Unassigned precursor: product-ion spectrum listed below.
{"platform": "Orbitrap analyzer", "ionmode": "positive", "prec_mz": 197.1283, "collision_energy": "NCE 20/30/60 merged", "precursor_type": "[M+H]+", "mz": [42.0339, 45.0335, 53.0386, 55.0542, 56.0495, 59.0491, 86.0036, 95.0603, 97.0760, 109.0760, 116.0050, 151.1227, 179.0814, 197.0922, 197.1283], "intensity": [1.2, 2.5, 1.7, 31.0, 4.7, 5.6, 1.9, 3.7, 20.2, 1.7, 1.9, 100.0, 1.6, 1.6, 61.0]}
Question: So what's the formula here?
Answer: C10H16N2O2
Question: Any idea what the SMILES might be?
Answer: Cc1cc(C)nn1C(C(=O)O)C(C)C
